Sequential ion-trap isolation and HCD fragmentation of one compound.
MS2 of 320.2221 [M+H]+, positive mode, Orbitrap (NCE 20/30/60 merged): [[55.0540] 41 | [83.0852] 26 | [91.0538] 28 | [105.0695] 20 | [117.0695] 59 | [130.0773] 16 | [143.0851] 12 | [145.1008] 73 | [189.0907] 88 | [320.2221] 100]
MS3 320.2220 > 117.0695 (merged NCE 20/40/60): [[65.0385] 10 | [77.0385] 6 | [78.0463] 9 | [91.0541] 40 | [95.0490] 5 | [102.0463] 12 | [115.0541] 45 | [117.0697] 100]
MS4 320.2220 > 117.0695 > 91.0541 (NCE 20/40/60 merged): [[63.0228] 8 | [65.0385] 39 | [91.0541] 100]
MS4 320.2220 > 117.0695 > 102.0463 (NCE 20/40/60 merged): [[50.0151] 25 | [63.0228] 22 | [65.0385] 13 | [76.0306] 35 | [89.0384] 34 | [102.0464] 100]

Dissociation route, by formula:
C19H30NO3+ -(C10H21NO3)-> C9H9+ -(C2H2)-> C7H7+
C19H30NO3+ -(C10H21NO3)-> C9H9+ -(CH3)-> C8H6+
Molecular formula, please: C19H29NO3
SMILES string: COCC(CC(C)C)NCC1CCCc2ccc(C(=O)O)cc21
